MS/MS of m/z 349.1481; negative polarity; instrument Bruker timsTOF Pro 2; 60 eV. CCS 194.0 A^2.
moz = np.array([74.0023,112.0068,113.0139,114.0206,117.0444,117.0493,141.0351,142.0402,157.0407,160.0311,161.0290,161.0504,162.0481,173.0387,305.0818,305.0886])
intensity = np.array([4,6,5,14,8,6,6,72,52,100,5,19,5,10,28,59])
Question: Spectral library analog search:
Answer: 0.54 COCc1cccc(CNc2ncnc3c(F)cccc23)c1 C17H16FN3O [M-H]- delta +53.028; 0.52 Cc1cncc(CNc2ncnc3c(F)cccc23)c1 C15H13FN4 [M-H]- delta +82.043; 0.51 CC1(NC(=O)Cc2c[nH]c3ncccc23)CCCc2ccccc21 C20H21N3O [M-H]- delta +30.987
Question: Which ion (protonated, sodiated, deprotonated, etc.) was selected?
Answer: [M-H]-
Question: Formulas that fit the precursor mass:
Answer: C12H26N6O2S2 (-1.4 ppm), C20H19FN4O (+3.1 ppm), C16H24F2O6 (+3.7 ppm), C11H23ClN8O3 (-8.0 ppm), C14H24F2N4O2S (-9.8 ppm); 61 CHNOPSFCl formulas within 10 ppm
Question: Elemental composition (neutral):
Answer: C20H19FN4O
Question: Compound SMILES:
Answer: n1cnc2c(F)cccc2c1NC(C)c1ccc(N2CCCC2=O)cc1
